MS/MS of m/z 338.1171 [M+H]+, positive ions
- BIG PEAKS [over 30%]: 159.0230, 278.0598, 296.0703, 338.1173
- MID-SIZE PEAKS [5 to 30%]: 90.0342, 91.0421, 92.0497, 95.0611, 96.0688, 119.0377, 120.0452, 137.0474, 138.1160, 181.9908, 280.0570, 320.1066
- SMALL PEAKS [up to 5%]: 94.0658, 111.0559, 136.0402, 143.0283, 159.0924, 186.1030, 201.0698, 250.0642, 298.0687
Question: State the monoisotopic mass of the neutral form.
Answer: 337.1096
Question: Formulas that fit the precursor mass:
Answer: C15H19N3O4S (+0.6 ppm), C10H17ClF5N5 (+1.7 ppm), C10H20ClN7O2S (+3.1 ppm), C15H22ClF2NOS (+5.8 ppm), C12H20ClF4NO3 (+9.0 ppm); 67 CHNOPSFCl formulas within 10 ppm
Question: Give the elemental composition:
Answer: C15H19N3O4S
Question: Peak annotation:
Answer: 320.1066 C15H18N3O3S+; 296.0703 C12H14N3O4S+; 278.0598 C12H12N3O3S+; 181.9908 C7H4NO3S+; 137.0474 C7H7NO2+; 120.0452 C7H6NO+; 96.0688 C5H8N2+; 95.0611 C5H7N2+
Question: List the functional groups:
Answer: carboxylic acid; aniline nitrogen; sulfonamide; benzene ring; pyrazole
Question: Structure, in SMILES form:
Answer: Cc1nn(C(C)C)c(C)c1S(=O)(=O)Nc1cccc(C(=O)O)c1
Question: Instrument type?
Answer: Bruker timsTOF Pro 2
Question: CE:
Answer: stepped 20/40/60 eV
Question: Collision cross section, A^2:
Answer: 172.1
